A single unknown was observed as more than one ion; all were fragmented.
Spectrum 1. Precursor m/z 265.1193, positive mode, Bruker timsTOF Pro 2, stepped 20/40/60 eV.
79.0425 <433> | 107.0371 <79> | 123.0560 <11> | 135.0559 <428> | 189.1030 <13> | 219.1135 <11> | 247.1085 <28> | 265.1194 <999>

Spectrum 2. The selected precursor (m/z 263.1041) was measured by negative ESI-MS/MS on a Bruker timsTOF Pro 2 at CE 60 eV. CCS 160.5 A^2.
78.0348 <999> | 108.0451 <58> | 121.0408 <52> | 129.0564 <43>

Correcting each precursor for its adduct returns 264.1120 from 265.1193 as [M+H]+, 264.1114 from 263.1041 as [M-H]-.
Question: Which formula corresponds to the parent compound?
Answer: C13H16N2O4
Question: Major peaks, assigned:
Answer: from the [M-H]- precursor, 129.0564 C6H9O3-, 121.0408 C6H5N2O-, 108.0451 C6H6NO-, 78.0348 C5H4N-
Question: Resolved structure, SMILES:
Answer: O=C(NCC1(C(=O)O)CCOCC1)c1ccncc1
